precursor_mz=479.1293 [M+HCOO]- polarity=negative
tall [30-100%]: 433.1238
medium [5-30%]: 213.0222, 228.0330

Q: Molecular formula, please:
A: C21H23FN2O5S
Q: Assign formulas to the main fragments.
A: 433.1238 C21H22FN2O5S-; 228.0330 C9H10NO4S-; 213.0222 C9H9O4S-
Q: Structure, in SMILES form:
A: CCOC(=O)c1cccc(S(=O)(=O)N2CCC(C(=O)Nc3ccc(F)cc3)CC2)c1
Q: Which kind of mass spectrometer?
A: Orbitrap ID-X
Q: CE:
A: 20% (normalized)
